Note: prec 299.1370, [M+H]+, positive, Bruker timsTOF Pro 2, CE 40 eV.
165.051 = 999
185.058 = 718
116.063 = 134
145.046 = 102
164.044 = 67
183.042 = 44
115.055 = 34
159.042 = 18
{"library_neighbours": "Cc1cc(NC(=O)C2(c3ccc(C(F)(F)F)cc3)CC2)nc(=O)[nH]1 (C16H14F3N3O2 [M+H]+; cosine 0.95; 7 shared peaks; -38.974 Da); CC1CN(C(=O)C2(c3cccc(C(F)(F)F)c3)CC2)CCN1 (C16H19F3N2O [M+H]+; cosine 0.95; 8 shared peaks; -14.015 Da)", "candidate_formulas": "C11H23ClN2O5 (+0.6 ppm), C15H17F3N2O (+1.4 ppm), C15H20F2N2S (-6.0 ppm), C8H14F4N8 (+6.6 ppm), C10H18N8OS (-9.1 ppm); 32 CHNOPSFCl formulas within 10 ppm", "formula": "C15H17F3N2O", "fragments": "185.058 C10H8F3+; 183.042 C10H6F3+; 165.051 C10H7F2+; 164.044 C10H6F2+; 115.055 C9H7+", "smiles": "NC1CCN(C(=O)C2(c3cccc(C(F)(F)F)c3)CC2)C1"}
